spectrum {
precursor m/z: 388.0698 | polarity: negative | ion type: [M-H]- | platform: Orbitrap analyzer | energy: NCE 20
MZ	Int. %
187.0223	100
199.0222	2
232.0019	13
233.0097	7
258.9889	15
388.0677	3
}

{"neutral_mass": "389.0769", "formula": "C14H14F3N5O3S", "class": "Organoheterocyclic compounds / Triazolopyridazines", "smiles": "O=C(O)C1CCN(C(=O)CSc2ccc3nnc(C(F)(F)F)n3n2)CC1"}
